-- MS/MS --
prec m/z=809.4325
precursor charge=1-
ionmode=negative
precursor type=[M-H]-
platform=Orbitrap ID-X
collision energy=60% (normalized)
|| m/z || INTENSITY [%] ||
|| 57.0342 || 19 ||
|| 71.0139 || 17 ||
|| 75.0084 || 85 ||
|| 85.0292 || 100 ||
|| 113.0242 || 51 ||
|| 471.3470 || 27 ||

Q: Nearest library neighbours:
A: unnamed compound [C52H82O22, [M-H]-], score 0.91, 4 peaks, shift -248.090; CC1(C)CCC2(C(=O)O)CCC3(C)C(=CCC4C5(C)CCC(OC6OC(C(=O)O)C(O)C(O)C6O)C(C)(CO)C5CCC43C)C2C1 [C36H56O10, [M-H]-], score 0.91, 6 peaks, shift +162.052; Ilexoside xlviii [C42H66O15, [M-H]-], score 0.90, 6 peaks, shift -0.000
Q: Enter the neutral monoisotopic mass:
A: 810.4402
Q: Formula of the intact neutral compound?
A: C42H66O15
Q: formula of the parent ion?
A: C42H65O15-
Q: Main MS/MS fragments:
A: 471.3470 C30H47O4-; 113.0242 C5H5O3-; 85.0292 C4H5O2-; 75.0084 C2H3O3-; 71.0139 C3H3O2-; 57.0342 C3H5O-
Q: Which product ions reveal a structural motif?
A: 113.0242 = hexuronic-acid or hexose ring fragment
Q: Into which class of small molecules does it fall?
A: Prenol lipids / Terpene glycosides
Q: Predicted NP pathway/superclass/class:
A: Terpenoids; Triterpenoids; Oleanane triterpenoids
Q: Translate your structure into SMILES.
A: C12(C)CCC3(C(=O)OC4OC(CO)C(O)C(O)C4O)CCC(C)(C)CC3C1=CCC1C3(C)CC(O)C(OC4OC(C(=O)O)C(O)C(O)C4O)C(C)(C)C3CCC12C
